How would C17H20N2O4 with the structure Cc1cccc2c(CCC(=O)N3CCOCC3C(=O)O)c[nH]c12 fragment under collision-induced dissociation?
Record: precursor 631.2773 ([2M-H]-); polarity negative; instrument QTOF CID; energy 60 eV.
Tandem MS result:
high [above 30% of base peak] | 202.088 / 130.052 [C5H8NO3-] / 128.070 [C6H10NO2-]
mid [5-30%] | 130.066 [C9H8N-] / 86.061 [C4H8NO-]
low [below 5%] | 315.136 [C17H19N2O4-] / 271.146 [C16H19N2O2-] / 86.025 [C3H4NO2-]
